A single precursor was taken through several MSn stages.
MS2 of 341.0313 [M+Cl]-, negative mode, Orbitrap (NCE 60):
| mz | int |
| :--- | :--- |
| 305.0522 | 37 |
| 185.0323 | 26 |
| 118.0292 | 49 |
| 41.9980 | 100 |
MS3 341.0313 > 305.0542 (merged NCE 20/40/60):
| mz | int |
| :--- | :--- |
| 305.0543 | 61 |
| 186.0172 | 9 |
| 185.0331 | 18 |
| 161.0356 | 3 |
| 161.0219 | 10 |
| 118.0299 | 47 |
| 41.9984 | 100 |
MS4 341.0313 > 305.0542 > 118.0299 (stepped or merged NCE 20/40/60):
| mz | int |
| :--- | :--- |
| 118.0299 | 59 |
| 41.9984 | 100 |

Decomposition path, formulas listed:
C15H9ClF3N2O2- -(ClH)-> C15H8F3N2O2-
{"formula": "C15H9F3N2O2", "smiles": "c1ccc2c(=O)n(-c3cccc(C(F)(F)F)c3)c(=O)[nH]c2c1"}
